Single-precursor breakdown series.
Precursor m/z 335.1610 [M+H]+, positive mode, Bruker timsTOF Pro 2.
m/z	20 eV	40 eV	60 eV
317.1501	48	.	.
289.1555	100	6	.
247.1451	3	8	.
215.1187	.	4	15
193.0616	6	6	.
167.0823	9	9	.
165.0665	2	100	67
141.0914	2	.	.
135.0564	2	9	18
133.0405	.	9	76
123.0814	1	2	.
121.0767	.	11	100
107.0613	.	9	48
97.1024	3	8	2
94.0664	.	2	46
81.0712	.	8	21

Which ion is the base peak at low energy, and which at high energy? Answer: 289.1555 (C16H21N2O3+) and 121.0767 (C7H9N2+), respectively.
FRAGMENTS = 317.1501 C17H21N2O4+, 289.1555 C16H21N2O3+, 215.1187 C13H15N2O+, 165.0665 C8H9N2O2+, 135.0564 C7H7N2O+, 133.0405 C7H5N2O+, 121.0767 C7H9N2+, 107.0613 C6H7N2+
FORMULA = C17H22N2O5
NAME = 1-[({4-[(methoxycarbonyl)amino]phenyl}carbamoyl)methyl]cyclohexane-1-carboxylic acid
SMILES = C1CCCCC1(CC(=O)Nc1ccc(NC(=O)OC)cc1)C(=O)O
